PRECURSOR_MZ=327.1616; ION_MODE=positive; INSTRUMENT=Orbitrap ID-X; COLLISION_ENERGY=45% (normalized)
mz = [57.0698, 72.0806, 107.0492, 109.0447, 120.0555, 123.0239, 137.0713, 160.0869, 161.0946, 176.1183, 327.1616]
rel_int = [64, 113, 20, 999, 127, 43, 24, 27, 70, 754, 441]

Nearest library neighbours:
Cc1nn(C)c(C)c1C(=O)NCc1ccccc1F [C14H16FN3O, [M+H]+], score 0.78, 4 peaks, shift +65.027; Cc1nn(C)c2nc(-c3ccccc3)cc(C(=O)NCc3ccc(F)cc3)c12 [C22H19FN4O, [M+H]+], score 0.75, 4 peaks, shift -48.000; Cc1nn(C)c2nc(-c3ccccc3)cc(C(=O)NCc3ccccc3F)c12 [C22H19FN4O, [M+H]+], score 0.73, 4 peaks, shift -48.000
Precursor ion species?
[M+H]+
Q: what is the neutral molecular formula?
C18H19FN4O
What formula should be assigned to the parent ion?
C18H20FN4O+
Structure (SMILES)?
CC(C)(C)c1cn2nc(C(=O)NCc3ccccc3F)ccc2n1
